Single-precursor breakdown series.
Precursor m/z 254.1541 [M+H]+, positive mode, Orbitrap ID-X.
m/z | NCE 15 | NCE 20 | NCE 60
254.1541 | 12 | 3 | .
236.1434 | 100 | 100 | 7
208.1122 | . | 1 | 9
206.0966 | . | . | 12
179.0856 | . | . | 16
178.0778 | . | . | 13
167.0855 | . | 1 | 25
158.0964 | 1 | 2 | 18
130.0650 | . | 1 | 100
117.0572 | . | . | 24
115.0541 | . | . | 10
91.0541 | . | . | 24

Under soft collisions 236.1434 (C17H18N+) leads; under hard collisions 130.0650 (C9H8N+) leads.
For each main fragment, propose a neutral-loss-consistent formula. 236.1434 C17H18N+, 206.0966 C15H12N+, 179.0856 C14H11+, 178.0778 C14H10+, 167.0855 C13H11+, 158.0964 C11H12N+, 130.0650 C9H8N+, 117.0572 C8H7N+
Provide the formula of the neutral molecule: C17H19NO
Structure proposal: C1CCNC1C(O)(c1ccccc1)c1ccccc1
